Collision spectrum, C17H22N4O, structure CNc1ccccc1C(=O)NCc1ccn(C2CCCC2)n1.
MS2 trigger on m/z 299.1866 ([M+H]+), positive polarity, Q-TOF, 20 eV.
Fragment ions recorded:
BEGIN PEAKS
81.0458	2
116.0504	2
134.0608	100
149.1082	30
166.1349	3
214.0982	3
282.1612	22
299.1879	18
END PEAKS
CCS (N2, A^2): 174.0
